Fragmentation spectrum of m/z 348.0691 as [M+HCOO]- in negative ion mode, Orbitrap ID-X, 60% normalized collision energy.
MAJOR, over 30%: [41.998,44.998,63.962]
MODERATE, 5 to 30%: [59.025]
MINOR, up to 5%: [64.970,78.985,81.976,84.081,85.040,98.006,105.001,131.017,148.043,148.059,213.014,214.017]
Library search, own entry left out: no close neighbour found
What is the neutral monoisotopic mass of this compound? 303.0711
Formulas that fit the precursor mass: C16H11F2NO3 (+0.7 ppm), C11H17N3O3S2 (-0.8 ppm), C11H12ClF2N5O (+3.5 ppm); 28 CHNOPSFCl formulas within 5 ppm
Chemical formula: C11H17N3O3S2
Fragmentation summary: 148.043 C5H10NO2S-; 105.001 C3H5O2S-; 63.962 O2S-; 59.025 CH3N2O-; 41.998 CNO-
Structural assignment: CC1CS(=O)(=O)CCN1C(=O)NCCc1nccs1
Substance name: 3-methyl-1,1-dioxo-N-[2-(1,3-thiazol-2-yl)ethyl]-1lambda6-thiomorpholine-4-carboxamide
